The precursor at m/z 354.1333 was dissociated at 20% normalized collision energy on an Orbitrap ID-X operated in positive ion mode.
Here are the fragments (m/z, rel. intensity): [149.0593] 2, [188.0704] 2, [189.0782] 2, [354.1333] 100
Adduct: [M]+
Formula: C20H20NO5+
Class: Alkaloids and derivatives > Protoberberine alkaloids and derivatives
Name: Hydroprotopine
Smiles: C1Oc2ccc3c(c2O1)C[N+]1(C)CCc2cc4c(cc2C1(O)C3)OCO4
